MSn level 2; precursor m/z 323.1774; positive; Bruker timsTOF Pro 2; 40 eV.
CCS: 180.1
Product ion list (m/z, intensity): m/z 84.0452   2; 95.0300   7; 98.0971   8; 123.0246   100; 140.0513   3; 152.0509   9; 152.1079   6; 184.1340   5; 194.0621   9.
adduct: [M+H]+
fragments: 194.0621 C10H9FNO2+; 184.1340 C10H18NO2+; 152.0509 C8H7FNO+; 123.0246 C7H4FO+; 98.0971 C6H12N+; 95.0300 C6H4F+
formula: C17H23FN2O3
groups: amide; methoxy; benzene ring; piperidine; aryl fluoride
smiles: COC1(C)CCN(C(=O)CCNC(=O)c2ccc(F)cc2)CC1
